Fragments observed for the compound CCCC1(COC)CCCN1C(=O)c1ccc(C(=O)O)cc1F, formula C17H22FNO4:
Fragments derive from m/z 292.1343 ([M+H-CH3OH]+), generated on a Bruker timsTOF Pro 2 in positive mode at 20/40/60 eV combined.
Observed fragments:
67.0544:8[C5H7+] 81.0699:5[C6H9+] 83.0288:19 109.1020:27[C8H13+] 167.0144:100[C8H4FO3+] 184.0415:7[C8H7FNO3+] 196.0402:8[C9H7FNO3+] 292.1369:9[C16H19FNO3+]
Collision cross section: 168.8
